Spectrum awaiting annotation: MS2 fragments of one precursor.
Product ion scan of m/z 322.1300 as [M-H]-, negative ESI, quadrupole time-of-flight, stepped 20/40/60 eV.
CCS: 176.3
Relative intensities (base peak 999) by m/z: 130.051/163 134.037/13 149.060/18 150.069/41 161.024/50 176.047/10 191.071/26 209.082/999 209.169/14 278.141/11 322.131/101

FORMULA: C16H21NO6
SMILES: COc1ccc(CCC(=O)N2CCOCC2C(=O)O)cc1OC
